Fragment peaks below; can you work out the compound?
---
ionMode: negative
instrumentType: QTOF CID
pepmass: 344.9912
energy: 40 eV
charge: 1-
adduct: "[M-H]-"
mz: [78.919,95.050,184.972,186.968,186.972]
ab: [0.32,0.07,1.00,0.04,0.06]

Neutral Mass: 345.9987
Precursor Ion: C12H14BrN2O3S-
Fragments: 184.972 C6H6BrN2-; 95.050 C6H7O-; 78.919 Br-
Diagnostic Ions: 78.919 = bromide
Formula: C12H15BrN2O3S
Rdbe: 6
Groups: amide, sulfone, pyridine, aryl bromide
Smiles: c1cc(Br)c(C)nc1NC(=O)CC1CCS(=O)(=O)C1
